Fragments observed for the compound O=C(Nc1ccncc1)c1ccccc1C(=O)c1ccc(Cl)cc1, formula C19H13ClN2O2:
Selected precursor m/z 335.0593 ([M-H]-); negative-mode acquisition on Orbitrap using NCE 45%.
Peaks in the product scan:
93.0460|100.0 <C5H5N2->
94.0300|5.1
111.0010|13.1 <C6H4Cl->
119.0254|8.7 <C6H3N2O->
168.0458|4.0
179.0505|8.0 <C13H7O->
195.0567|12.4 <C12H7N2O->
197.0601|9.4
197.0738|7.8
205.0427|9.7
214.0193|31.8 <C13H7ClO->
215.0272|20.1 <C13H8ClO->
223.0516|32.8 <C13H7N2O2->
307.0646|9.1 <C18H12ClN2O->
335.0594|10.5 <C19H12ClN2O2->
